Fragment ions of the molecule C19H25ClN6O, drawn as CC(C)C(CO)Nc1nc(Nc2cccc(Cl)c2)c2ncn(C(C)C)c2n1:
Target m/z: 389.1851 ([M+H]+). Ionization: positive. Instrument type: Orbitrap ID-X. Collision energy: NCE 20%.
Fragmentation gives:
261.0650=3 (C11H10ClN6+) / 303.1122=10 (C14H16ClN6+) / 347.1371=2 (C16H20ClN6O+)
389.1850=100 (C19H26ClN6O+)
